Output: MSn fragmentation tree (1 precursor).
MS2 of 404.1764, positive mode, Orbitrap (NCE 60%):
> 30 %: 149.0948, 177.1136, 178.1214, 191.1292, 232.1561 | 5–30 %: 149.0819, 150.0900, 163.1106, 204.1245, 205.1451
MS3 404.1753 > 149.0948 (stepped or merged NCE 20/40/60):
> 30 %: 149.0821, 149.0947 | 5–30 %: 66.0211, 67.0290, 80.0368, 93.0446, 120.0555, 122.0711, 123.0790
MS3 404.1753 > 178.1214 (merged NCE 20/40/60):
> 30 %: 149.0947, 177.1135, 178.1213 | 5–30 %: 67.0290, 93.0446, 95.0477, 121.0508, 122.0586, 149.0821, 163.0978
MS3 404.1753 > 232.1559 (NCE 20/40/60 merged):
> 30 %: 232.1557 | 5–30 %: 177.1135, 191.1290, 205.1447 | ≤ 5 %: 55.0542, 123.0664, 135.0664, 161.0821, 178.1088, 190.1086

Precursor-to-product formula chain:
C19H26N5O3S+ -(C11H15N2O3S)-> C8H11N3+
C19H26N5O3S+ -(C10H12NO3S)-> C9H14N4+
C19H26N5O3S+ -(C7H8O3S)-> C12H18N5+
Adduct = [M+H]+
Formula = C19H25N5O3S
Smiles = CCC1CN2C=NC(N3CCN(S(=O)(=O)c4cccc(OC)c4)CC3)=CC2=N1
Name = 1-{2-ETHYL-2H,3H-IMIDAZO[1,2-C]PYRIMIDIN-7-YL}-4-(3-METHOXYBENZENESULFONYL)PIPERAZINE
